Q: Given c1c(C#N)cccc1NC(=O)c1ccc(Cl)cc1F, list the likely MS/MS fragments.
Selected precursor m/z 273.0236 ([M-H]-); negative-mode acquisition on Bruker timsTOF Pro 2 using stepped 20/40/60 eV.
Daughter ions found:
strong (30-100%) at m/z 108.9851, 128.9914, 143.0252, 273.0236.
medium (5-30%) at m/z 253.0173.
CCS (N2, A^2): 158.3
